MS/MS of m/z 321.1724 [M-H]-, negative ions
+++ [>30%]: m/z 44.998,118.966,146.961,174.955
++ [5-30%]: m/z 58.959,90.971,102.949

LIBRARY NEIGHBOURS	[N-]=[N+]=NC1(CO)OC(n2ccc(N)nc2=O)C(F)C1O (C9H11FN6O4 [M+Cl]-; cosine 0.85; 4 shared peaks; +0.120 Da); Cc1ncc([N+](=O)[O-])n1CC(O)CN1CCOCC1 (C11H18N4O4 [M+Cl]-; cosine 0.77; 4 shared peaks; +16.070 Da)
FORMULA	C19H22N4O
INSTRUMENT	Orbitrap ID-X, MSn scans merged into one pseudo-MS2
COLLISION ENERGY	NCE 20/30/40/60 merged
